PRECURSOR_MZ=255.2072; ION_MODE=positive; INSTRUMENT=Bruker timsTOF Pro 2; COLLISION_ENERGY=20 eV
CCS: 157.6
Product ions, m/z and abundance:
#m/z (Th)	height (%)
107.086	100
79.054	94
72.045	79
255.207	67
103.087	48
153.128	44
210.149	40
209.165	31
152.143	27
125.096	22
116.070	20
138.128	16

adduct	[M+H]+
neutral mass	254.1994
precursor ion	C14H27N2O2+
fragments	153.128 C10H17O+, 107.086 C8H11+, 103.087 C4H11N2O+, 79.054 C6H7+, 72.045 C3H6NO+
formula	C14H26N2O2
rdbe	3
groups	urea
smiles	CN(C(=O)N(C)C)C1CC(OCC)C12CCCC2
